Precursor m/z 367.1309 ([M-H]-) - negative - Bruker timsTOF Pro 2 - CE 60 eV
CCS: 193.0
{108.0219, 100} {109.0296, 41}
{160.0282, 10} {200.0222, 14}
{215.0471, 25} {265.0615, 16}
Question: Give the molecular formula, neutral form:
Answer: C20H20N2O5
Question: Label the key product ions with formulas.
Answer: 215.0471 C11H7N2O3-; 109.0296 C6H5O2-; 108.0219 C6H4O2-
Question: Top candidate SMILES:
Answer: CCCOc1ccccc1OCC(=O)Nc1ccc2c(c1)C(=O)N(C)C2=O
Question: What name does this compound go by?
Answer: N-(2-methyl-1,3-dioxo-2,3-dihydro-1H-isoindol-5-yl)-2-(2-propoxyphenoxy)acetamide
